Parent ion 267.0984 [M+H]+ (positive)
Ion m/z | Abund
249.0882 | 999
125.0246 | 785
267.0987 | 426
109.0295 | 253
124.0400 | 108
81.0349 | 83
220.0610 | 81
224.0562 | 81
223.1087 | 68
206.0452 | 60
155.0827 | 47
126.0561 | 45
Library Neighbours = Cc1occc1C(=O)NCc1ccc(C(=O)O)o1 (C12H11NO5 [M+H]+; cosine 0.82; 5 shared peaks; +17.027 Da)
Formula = C12H14N2O5
Precursor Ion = C12H15N2O5+
Fragments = 249.0882 C12H13N2O4+, 224.0562 C10H10NO5+, 223.1087 C11H15N2O3+, 220.0610 C11H10NO4+, 125.0246 C6H5O3+, 124.0400 C6H6NO2+, 109.0295 C6H5O2+, 81.0349 C5H5O+
Neutral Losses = H2O (water) to 249.0882, CO2 (carbon dioxide) to 223.1087
Groups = carboxylic acid; amide; lactam; furan
Smiles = c1(C(=O)O)ccc(CNC(=O)C2CC(=O)N(C)C2)o1
Instrument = Bruker timsTOF Pro 2
Collision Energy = 20 eV
Ccs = 149.8
